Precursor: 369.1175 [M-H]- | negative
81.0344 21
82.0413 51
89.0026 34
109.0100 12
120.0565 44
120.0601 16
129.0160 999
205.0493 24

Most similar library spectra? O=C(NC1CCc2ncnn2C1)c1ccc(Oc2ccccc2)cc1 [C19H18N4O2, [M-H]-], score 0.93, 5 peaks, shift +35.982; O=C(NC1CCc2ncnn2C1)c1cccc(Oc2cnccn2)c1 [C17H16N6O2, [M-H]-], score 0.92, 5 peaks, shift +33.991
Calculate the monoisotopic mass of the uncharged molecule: 370.1241
Which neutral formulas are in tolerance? C19H16F2N4O2 (+1.7 ppm), C14H17ClF2N8 (+4.1 ppm), C10H20ClFN8O4 (-8.7 ppm); 119 CHNOPSFCl formulas within 10 ppm
Composition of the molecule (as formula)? C19H16F2N4O2
Structure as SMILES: c1cc(C(=O)NC2CCc3ncnn3C2)ccc1Oc1ccc(F)c(F)c1
Instrument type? Bruker timsTOF Pro 2
Collision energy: 60 eV
CCS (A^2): 193.9
